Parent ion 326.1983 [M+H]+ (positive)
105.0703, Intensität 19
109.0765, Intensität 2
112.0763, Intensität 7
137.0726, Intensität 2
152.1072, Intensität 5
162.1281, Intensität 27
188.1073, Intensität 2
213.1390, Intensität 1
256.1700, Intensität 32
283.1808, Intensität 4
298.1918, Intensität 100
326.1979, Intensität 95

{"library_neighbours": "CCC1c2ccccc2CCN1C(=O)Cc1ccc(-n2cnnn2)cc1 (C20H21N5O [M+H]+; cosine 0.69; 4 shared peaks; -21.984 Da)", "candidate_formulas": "C18H23N5O (+2.3 ppm), C12H25F2N5O3 (-4.7 ppm), C13H29FN3O3P (-6.3 ppm), C15H29F2NO2S (+7.1 ppm), C15H33ClNO2P (-8.4 ppm); 21 CHNOPSFCl formulas within 10 ppm", "formula": "C18H23N5O", "fragments": "256.1700 C17H22NO+, 162.1281 C11H16N+, 152.1072 C9H14NO+, 112.0763 C6H10NO+, 105.0703 C8H9+", "rdbe": "10", "smiles": "c1cccc(CCN(C(=O)C2CCc3nnnn3CC2)C2CC2)c1", "instrument": "Bruker timsTOF Pro 2", "collision_energy": "20 eV", "ccs": "169.3"}
